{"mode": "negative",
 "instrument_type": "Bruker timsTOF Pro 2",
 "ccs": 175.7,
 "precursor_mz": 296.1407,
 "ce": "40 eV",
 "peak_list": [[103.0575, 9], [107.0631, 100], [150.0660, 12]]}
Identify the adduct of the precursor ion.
[M-H]-
Best-fit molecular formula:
C17H19N3O2
Fragmentation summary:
150.0660 C7H8N3O-, 107.0631 C6H7N2-
Contained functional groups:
amide, alcohol, benzene ring, pyrazole
Compound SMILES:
O=C(NC1c2ccccc2CCC1O)c1cnn2c1CCC2
